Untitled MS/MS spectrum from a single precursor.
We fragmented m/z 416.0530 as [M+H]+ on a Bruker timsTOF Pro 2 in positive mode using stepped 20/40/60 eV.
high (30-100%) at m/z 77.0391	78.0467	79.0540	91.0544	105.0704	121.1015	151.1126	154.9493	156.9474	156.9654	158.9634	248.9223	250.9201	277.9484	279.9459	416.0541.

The [M+H]+ assignment implies a neutral mass of 416.0530 - 1.0073 = 415.0457 Da.
The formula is C17H22BrNO4S (+1.0 ppm, RDBE 7).
Candidate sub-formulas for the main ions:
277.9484 C8H9BrNO3S+, loss of C9H14O
248.9223 C7H6BrO3S+, loss of C10H17NO
154.9493 C6H4Br+, loss of C11H19NO4S
79.0540 C6H7+, loss of C11H16BrNO4S
78.0467 C6H6+, loss of C11H17BrNO4S
Likely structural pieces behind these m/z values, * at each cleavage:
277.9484 *CN(*)S(=O)(=O)c1cc(Br)ccc1OC
248.9223 *S(=O)(=O)c1cc(Br)ccc1OC
154.9493 *c1ccc(Br)cc1*
Identified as 2-(5-bromo-2-methoxybenzenesulfonyl)-1-cyclopropyl-7-oxa-2-azaspiro[3.5]nonane (C17H22BrNO4S); SMILES: COc1ccc(Br)cc1S(=O)(=O)N1CC2(CCOCC2)C1C1CC1
